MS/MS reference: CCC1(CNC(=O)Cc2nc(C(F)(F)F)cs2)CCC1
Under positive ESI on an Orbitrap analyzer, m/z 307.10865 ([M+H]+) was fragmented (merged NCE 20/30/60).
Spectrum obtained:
+++ (> 30 %): [55.05413,97.10113,184.00400,193.98860,211.01503,307.10887]
++ (5–30 %): [69.06976,191.99252]
